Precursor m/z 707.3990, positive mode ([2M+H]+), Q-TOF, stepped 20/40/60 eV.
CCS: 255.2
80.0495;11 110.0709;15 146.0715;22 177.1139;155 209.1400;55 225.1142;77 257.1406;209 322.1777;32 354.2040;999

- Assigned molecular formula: C18H23N7O
- Elucidated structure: COC1CC(c2nc(-c3cccnc3)c[nH]2)N(Cc2nnc(C)n2C)C1
